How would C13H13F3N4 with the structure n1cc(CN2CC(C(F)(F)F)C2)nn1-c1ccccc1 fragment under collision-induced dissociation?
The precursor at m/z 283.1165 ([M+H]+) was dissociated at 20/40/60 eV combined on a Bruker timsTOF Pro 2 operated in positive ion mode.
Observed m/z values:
high: 103.055, 158.073 [C9H8N3+] | mid: 77.040 [C6H5+], 283.117 [C13H14F3N4+] | low: 91.043
